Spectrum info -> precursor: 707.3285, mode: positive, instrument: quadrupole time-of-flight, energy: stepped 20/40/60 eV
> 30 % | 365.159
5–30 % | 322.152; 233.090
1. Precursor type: [2M+Na]+
2. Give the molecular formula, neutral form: C18H22N4O3
3. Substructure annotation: lactam; benzene ring
4. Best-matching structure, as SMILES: Cc1ccc(-c2noc(NC3CCN(C4CCOCC4)C3=O)n2)cc1
5. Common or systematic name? 3-{[3-(4-methylphenyl)-1,2,4-oxadiazol-5-yl]amino}-1-(oxan-4-yl)pyrrolidin-2-one
